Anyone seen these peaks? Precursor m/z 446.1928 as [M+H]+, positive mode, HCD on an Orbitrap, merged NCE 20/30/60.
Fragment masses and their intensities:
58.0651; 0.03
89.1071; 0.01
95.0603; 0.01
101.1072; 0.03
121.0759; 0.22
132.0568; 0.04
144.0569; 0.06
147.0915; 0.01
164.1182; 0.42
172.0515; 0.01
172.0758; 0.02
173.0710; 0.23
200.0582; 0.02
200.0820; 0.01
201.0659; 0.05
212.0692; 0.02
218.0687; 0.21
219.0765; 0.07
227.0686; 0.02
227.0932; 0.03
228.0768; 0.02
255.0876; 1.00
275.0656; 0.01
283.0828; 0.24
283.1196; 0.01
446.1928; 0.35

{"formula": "C23H23N7O3", "smiles": "COc1ccc(-c2cc3c(=O)n(CC(=O)N4CCN(c5ccccn5)CC4)ncn3n2)cc1"}
